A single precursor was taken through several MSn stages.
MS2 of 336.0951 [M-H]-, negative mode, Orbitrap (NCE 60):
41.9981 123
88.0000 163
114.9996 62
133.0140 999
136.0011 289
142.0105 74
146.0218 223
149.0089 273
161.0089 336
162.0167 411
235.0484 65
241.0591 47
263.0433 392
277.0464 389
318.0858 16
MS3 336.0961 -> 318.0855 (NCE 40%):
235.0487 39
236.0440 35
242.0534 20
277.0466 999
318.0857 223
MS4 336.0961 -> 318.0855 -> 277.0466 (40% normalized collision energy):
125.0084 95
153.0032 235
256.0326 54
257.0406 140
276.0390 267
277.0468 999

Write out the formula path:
C16H13F3N3O2- -(H2O)-> C16H11F3N3O- -(C3H5)-> C13H6F3N3O-
- Formula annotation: C16H14F3N3O2
- Deduced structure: O=C(c1cc(C(F)(F)F)c[nH]c1=O)N(Cc1ccccn1)C1CC1
